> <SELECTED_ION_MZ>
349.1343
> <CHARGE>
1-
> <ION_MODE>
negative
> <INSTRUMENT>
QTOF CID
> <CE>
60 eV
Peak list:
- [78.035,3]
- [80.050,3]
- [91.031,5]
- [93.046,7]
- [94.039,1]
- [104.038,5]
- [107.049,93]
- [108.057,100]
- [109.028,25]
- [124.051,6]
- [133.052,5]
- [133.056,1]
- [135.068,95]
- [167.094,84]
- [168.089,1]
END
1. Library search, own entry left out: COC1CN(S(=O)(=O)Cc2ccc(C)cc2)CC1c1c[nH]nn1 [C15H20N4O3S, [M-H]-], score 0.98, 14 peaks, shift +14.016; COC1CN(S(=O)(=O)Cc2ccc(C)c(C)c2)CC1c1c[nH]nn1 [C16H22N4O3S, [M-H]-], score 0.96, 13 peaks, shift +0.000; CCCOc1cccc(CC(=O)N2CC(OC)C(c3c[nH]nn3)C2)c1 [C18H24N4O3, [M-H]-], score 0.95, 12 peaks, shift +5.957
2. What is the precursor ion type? [M-H]-
3. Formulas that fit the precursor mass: C16H22N4O3S (+0.9 ppm), C13H23FN4O4S (-2.4 ppm), C15H24ClF5O (-5.7 ppm), C12H24F2O9 (+7.8 ppm), C16H27FO3S2 (+8.6 ppm); 70 CHNOPSFCl formulas within 10 ppm
4. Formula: C16H22N4O3S
5. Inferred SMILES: COC1CN(S(=O)(=O)Cc2c(C)cccc2C)CC1c1c[nH]nn1
